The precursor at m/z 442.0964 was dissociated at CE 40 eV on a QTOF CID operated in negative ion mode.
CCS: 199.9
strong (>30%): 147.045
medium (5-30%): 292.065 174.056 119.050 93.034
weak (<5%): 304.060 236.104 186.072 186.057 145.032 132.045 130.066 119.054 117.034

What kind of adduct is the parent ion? [M+HCOO]-. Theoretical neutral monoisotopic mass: 397.0984. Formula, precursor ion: C22H20NO7S-. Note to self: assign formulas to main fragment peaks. 292.065 C14H14NO4S-; 174.056 C10H8NO2-; 147.045 C9H7O2-; 130.066 C9H8N-; 119.050 C8H7O-. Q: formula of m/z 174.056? C10H8NO2-. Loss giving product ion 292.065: C8H6O3. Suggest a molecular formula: C21H19NO5S. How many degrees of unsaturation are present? 13. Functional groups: amide; benzene ring. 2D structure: O=c1oc2ccccc2cc1C(=O)N(Cc1ccccc1)C1CCS(=O)(=O)C1. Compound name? N-benzyl-N-(1,1-dioxo-1lambda6-thiolan-3-yl)-2-oxo-2H-chromene-3-carboxamide.
